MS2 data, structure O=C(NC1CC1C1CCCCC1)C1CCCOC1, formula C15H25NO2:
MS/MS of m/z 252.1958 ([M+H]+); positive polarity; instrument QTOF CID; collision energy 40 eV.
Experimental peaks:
#,m/e,rel_int
1,67.055,66
2,77.039,28
3,79.055,150
4,81.070,1000
5,83.086,67
6,85.066,486
7,95.050,23
8,95.086,54
9,113.060,258
10,123.117,295
11,140.144,229
Ion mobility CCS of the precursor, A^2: 163.5
